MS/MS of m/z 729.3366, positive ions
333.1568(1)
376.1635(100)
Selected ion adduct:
[2M+Na]+
Molecular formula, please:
C20H23N3O3
Report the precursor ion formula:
C40H46N6NaO6+
MS2 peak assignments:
376.1635 C20H23N3NaO3+
Deduced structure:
c1c(COc2ccccc2C(N)=O)cccc1C(=O)N1CCCC1CN
Which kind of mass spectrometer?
Bruker timsTOF Pro 2
CE:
40 eV
Collision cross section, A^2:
263.8
